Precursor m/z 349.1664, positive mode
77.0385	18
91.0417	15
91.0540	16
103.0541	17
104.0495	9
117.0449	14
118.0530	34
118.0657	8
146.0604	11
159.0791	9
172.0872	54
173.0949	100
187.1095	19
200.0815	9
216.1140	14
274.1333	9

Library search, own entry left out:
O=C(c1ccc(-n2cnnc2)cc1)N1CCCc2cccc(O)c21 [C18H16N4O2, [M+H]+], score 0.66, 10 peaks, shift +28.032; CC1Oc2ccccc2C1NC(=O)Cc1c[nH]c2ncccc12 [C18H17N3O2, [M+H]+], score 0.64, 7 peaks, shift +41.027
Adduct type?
[M+H]+
Exact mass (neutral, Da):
348.1586
Which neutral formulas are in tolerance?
C13H20N10S (-0.5 ppm), C20H20N4O2 (+1.4 ppm), C14H27F3O4S (+2.6 ppm); 62 CHNOPSFCl formulas within 10 ppm
MolecularFormula:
C20H20N4O2
Annotated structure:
CCc1nc(-c2ccc(C(=O)NC3(c4ccccc4)COC3)cc2)n[nH]1
Give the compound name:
4-(5-ethyl-1H-1,2,4-triazol-3-yl)-N-(3-phenyloxetan-3-yl)benzamide
Instrument:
Bruker timsTOF Pro 2
CE:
60 eV
Collision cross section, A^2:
201.4
